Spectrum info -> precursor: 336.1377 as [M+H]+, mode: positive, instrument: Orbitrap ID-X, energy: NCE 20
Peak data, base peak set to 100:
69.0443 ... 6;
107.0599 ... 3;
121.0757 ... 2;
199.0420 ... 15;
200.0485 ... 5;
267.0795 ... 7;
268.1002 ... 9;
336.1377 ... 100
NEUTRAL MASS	335.1304
CANDIDATE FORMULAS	C16H21N3O3S (+0.2 ppm), C16H18F5NO (-1.3 ppm), C12H25F3NO2PS (+2.5 ppm), C13H19F6NO2 (-4.7 ppm); 31 CHNOPSFCl formulas within 5 ppm
FORMULA	C16H21N3O3S
PRECURSOR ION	C16H22N3O3S+
FRAGMENTS	268.1002 C13H18NO3S+; 199.0420 C9H11O3S+; 69.0443 C3H5N2+
RDBE	8
SMILES	CCOc1ccc(S(=O)(=O)N2CCCC2c2ncc[nH]2)c(C)c1
